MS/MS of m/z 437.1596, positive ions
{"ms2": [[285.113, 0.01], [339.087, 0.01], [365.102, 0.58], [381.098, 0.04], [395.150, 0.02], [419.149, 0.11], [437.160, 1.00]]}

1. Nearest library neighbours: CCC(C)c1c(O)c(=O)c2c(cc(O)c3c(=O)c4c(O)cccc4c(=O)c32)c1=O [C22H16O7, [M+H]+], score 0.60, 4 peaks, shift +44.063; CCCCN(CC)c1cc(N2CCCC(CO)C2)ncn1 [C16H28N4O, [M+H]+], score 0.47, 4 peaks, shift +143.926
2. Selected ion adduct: [M+H]+
3. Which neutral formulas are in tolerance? C25H24O7 (+0.3 ppm), C23H24ClF3N2O (-1.4 ppm), C18H26F6O3S (+3.8 ppm); 115 CHNOPSFCl formulas within 5 ppm
4. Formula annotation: C25H24O7
5. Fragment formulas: 419.149 C25H23O6+; 381.098 C21H17O7+; 365.102 C21H17O6+
6. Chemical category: Phenylpropanoids and polyketides > Isoflavonoids > Isoflavans
7. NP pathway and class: Shikimates and Phenylpropanoids > Isoflavonoids > Coumaronochromones
8. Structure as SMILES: CC1(C)C=Cc2c(O)c3c(c(CC=C(C)C)c2O1)OC1Oc2cc(O)ccc2C1(O)C3=O
9. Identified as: Erysenegalensein J
10. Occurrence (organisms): Erythrina senegalensis
11. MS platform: Orbitrap ID-X
12. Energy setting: 20% (normalized)
